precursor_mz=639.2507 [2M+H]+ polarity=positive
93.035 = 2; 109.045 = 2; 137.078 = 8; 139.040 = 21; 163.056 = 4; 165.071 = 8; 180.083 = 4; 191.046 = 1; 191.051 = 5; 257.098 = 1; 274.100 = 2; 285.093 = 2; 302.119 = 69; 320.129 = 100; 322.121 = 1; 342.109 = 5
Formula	C17H18FNO4
Fragments	320.129 C17H19FNO4+, 165.071 C10H10FO+, 163.056 C10H8FO+
Smiles	CC(Cc1cccc(F)c1)C(=O)NCc1cc(C)c(C(=O)O)o1
Name	5-({2-[(3-fluorophenyl)methyl]propanamido}methyl)-3-methylfuran-2-carboxylic acid
Instrument	Bruker timsTOF Pro 2
Collision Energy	20/40/60 eV combined
Ccs	233.1
